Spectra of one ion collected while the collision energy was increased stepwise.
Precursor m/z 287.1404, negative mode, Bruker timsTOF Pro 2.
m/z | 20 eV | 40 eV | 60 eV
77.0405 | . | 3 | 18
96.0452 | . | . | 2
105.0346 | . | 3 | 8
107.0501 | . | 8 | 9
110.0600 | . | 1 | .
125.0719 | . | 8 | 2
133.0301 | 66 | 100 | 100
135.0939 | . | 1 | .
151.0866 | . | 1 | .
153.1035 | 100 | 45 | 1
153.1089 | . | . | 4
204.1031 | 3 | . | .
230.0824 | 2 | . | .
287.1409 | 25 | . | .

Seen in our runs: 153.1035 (C8H13N2O-) tops the low-energy scan, 133.0301 (C8H5O2-) tops the high-energy scan.
Question: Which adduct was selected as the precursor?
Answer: [M-H]-
Question: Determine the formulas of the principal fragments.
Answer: 153.1035 C8H13N2O-; 133.0301 C8H5O2-; 77.0405 C6H5-
Question: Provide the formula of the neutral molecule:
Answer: C16H20N2O3
Question: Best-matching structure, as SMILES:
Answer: O=C(NC1CC1)C1CCCN1C(=O)Cc1ccccc1O
